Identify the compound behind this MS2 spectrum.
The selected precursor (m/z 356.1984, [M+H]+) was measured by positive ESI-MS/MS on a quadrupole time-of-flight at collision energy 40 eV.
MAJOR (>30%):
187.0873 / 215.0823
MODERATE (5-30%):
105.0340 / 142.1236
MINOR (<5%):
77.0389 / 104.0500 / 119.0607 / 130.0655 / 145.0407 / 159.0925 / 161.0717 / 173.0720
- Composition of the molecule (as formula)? C20H25N3O3
- SMILES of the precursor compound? O=C(CCCc1nnc(-c2ccccc2)o1)N1CCOC2CCCCC21
